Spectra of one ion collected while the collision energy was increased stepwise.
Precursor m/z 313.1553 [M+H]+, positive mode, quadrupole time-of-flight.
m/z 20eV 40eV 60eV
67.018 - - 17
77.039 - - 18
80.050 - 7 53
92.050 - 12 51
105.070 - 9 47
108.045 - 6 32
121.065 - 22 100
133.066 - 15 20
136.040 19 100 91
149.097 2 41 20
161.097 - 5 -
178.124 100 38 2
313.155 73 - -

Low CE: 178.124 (C11H16NO+) most intense. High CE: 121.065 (C8H9O+) most intense.
{"formula": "C18H20N2O3", "smiles": "CCOc1ccc2c(c1)CN(C(=O)c1c[nH]c(C)cc1=O)CC2"}
